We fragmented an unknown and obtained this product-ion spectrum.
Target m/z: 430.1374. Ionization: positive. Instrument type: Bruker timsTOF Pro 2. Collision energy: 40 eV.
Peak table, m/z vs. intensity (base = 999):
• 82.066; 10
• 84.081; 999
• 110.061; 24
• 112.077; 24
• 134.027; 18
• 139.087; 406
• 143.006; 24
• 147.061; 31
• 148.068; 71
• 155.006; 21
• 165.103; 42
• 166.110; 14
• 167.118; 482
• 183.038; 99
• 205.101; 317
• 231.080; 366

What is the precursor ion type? [M+H]+
Anyone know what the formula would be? C19H25ClFN3O3S
Best-matching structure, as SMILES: O=S1(=O)CCCN1C1CCCN(C(=O)NCC2(c3ccc(F)cc3Cl)CC2)C1
